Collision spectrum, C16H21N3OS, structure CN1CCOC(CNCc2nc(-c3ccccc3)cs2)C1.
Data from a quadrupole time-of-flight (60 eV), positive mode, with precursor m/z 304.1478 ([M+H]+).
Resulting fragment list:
91.0558 / 15, 107.0267 / 5, 134.0192 / 97, 135.0256 / 64, 162.0357 / 100 [C9H8NS+]
Collision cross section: 165.0
